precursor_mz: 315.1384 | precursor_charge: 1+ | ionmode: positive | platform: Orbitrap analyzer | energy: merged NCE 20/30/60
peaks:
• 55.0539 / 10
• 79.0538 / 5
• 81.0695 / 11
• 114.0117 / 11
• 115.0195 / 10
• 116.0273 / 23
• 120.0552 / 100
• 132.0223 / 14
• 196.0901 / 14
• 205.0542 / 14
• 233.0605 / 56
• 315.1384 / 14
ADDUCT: [M+H]+
FORMULA: C15H18N6S
FRAGMENTS: 233.0605 C9H9N6S+, 196.0901 C9H14N3S+, 120.0552 C6H6N3+, 116.0273 C3H6N3S+, 114.0117 C3H4N3S+
SMILES: S=c1[nH]nc(Cn2nnc3ccccc32)n1C1CCCCC1
